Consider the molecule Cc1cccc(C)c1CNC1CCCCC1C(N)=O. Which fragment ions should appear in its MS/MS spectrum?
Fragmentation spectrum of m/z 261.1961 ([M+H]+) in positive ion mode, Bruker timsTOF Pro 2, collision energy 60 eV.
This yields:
low, below 5%: 102.0470 [C8H6+]. mid, 5-30%: 104.0621 [C8H8+]; 103.0544 [C8H7+]; 117.0702 [C9H9+]; 115.0545 [C9H7+]; 79.0545 [C6H7+]; 93.0701 [C7H9+]; 65.0390 [C5H5+]. high, above 30% of base peak: 91.0545 [C7H7+]; 119.0859 [C9H11+]; 77.0388 [C6H5+].
